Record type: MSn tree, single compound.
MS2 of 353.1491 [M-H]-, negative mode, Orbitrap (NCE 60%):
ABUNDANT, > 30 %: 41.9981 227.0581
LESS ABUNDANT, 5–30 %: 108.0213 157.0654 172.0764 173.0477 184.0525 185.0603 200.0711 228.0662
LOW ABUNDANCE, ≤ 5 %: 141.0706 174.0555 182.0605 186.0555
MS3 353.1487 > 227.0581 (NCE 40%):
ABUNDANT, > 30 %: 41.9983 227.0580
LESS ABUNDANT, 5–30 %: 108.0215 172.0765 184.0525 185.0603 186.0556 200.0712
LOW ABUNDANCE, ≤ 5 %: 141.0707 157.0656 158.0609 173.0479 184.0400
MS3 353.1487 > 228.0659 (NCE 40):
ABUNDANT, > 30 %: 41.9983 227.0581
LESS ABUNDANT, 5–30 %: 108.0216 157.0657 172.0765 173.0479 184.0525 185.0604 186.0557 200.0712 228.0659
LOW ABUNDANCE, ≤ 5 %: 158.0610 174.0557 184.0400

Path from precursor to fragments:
C20H21N2O4- -(C7H12NO)-> C13H9NO3-
C20H21N2O4- -(C7H11NO)-> C13H10NO3-
formula: C20H22N2O4
class: Benzenoids > Benzene and substituted derivatives > Biphenyls and derivatives
smiles: NC(=O)c1cccc(-c2cc(OC(=O)NC3CCCCC3)ccc2O)c1
